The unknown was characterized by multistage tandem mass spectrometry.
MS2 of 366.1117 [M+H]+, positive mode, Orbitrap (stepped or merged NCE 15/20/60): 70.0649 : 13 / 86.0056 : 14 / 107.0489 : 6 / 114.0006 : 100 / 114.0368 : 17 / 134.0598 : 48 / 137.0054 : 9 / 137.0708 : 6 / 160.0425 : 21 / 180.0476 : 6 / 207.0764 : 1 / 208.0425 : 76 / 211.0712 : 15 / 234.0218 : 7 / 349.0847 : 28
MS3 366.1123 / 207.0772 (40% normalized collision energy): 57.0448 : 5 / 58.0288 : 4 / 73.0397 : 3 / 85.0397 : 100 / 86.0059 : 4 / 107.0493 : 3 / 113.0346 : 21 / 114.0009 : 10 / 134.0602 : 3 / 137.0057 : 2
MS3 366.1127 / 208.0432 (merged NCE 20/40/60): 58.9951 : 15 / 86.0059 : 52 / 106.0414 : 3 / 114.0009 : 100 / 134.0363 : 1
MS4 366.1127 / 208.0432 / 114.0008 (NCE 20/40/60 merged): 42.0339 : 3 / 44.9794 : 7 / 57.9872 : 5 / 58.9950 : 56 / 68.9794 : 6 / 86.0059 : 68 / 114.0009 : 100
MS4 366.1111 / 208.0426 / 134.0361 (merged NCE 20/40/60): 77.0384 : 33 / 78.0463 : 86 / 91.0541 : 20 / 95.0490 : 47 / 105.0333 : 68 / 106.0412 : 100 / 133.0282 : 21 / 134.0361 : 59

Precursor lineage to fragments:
C16H20N3O5S+, minus C6H9NO2S gives C10H11N2O3+
C16H20N3O5S+, minus C6H10N2O3 gives C10H10NO2S+, minus C6H6O gives C4H4NOS+
C16H20N3O5S+, minus C6H10N2O3 gives C10H10NO2S+, minus C2H4NS gives C8H6O2+
{"formula": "C16H19N3O5S", "class": "Beta lactams", "smiles": "CC1(C)SC2C(NC(=O)C(N)c3ccc(O)cc3)C(=O)N2C1C(=O)O", "name": "amoxicillin"}
